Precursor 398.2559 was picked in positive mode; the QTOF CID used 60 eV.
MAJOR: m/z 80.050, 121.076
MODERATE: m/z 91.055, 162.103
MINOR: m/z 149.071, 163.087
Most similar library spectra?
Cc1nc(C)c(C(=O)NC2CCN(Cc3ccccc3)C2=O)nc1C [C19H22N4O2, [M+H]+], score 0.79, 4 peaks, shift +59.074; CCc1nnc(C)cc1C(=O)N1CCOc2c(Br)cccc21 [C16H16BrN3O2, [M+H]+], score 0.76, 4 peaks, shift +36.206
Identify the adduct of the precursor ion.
[M+H]+
What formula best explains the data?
C22H31N5O2
Annotate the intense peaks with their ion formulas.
162.103 C9H12N3+; 149.071 C8H9N2O+; 121.076 C7H9N2+; 91.055 C7H7+
Annotated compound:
2-(N-{2-[benzyl(methyl)amino]propyl}-1-(3,5,6-trimethylpyrazin-2-yl)formamido)-N-methylacetamide
Which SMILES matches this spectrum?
C(C(=O)NC)N(CC(C)N(C)Cc1ccccc1)C(=O)c1nc(C)c(C)nc1C
